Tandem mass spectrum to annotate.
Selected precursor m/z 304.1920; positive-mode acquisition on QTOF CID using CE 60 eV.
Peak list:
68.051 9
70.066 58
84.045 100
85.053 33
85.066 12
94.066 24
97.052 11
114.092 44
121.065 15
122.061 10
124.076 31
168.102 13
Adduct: [M+H]+
Formula: C18H25NO3
Smiles: C1(N2CCC(Oc3ccc(C(C)C)cc3)C2=O)CCOCC1
